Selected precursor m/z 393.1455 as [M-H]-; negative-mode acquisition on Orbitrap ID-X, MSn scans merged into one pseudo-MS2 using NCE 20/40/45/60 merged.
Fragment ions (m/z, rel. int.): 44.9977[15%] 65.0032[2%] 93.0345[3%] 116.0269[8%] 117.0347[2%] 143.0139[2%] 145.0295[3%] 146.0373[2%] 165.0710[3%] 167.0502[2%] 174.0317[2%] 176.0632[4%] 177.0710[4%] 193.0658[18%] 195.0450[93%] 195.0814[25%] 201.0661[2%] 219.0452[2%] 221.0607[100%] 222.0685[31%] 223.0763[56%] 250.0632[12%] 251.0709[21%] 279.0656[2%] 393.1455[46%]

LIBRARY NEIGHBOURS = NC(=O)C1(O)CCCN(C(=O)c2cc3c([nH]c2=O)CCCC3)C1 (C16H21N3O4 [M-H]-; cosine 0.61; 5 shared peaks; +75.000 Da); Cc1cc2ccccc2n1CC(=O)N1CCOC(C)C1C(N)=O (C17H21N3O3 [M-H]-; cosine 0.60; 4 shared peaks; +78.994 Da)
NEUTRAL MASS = 394.1529
FORMULA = C22H22N2O5
FRAGMENTS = 251.0709 C16H11O3-; 250.0632 C16H10O3-; 223.0763 C15H11O2-; 222.0685 C15H10O2-; 221.0607 C15H9O2-; 195.0814 C14H11O-; 193.0658 C14H9O-; 44.9977 CHO2-
RDBE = 13
GROUPS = lactam; ketone; tertiary amine; benzene ring
SMILES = CN(C)CCN1C(=O)C(=O)C(=C(O)c2ccccc2)C1c1ccc2c(c1)OCO2
